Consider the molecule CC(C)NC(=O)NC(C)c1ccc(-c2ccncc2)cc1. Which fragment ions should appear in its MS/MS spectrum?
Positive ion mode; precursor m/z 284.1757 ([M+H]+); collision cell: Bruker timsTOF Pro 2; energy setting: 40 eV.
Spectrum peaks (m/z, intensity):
mz,intensity
155.074,403
181.077,118
182.093,553
183.091,98
183.104,181
184.100,218
199.123,78
210.080,80
225.103,999
